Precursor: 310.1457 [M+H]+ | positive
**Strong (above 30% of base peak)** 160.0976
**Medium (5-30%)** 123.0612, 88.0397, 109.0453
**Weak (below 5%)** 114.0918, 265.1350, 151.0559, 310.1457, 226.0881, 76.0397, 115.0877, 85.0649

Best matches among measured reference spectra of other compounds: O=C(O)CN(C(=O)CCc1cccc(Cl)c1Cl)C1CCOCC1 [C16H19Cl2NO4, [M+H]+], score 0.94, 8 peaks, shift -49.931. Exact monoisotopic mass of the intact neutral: 309.1376. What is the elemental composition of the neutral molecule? C16H20FNO4. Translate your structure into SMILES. O=C(O)CN(C(=O)CCc1ccc(F)cc1)C1CCOCC1. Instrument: Bruker timsTOF Pro 2. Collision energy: 20 eV. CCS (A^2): 169.1.
